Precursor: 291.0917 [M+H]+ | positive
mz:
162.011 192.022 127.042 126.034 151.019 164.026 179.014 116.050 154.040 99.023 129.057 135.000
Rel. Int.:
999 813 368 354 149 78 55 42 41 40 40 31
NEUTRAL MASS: 290.0822
CANDIDATE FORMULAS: C11H8F2N8 (+1.5 ppm), C10H18ClF3N2S (+4.5 ppm), C15H15ClN2O2 (+7.6 ppm), C10H20F2O3S2 (+7.7 ppm); 47 CHNOPSFCl formulas within 10 ppm
FORMULA: C15H15ClN2O2
GROUPS: amide; benzene ring; pyridine; pyrrolidine; aryl chloride
SMILES: O=C(COc1ccc(Cl)c2cccnc12)N1CCCC1
NAME: 2-[(5-chloroquinolin-8-yl)oxy]-1-(pyrrolidin-1-yl)ethan-1-one
INSTRUMENT: Bruker timsTOF Pro 2
COLLISION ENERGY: 60 eV
CCS: 162.3
